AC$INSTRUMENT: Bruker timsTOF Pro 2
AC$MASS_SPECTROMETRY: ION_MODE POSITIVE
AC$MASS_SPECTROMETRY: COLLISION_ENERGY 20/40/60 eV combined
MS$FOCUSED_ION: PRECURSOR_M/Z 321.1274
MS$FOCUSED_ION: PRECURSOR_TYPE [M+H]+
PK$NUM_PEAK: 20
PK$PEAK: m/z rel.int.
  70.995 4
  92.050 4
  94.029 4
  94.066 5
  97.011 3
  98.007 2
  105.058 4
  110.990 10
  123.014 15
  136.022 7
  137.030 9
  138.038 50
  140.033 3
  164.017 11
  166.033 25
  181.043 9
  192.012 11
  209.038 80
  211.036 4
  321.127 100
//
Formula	C16H20N2O3S
Groups	amide, furan, thiazole
Smiles	CCC1(NC(=O)c2nc(-c3ccco3)sc2C)CCOCC1
